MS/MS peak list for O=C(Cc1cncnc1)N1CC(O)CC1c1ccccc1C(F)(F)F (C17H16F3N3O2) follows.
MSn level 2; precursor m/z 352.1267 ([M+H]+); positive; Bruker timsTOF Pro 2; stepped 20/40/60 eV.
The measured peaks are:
  (352.1278 100) [C17H17F3N3O2+]
  (121.0401 12) [C6H5N2O+]
  (180.0775 9) [C8H10N3O2+]
  (192.0825 7) [C11H11FNO+]
  (230.0798 5) [C11H11F3NO+]
  (174.0714 5)
  (95.0606 5) [C5H7N2+]
  (194.0778 5) [C11H10F2N+]
  (93.0451 4) [C5H5N2+]
  (94.0528 4) [C5H6N2+]
  (154.0657 4) [C11H8N+]
  (147.0609 4)
  (133.0457 3)
  (214.0847 3) [C11H11F3N+]
  (123.0554 2) [C6H7N2O+]
  (153.0665 2)
  (153.0514 2) [C9H7F2+]
  (177.0512 2) [C11H7F2+]
Ion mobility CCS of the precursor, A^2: 178.1
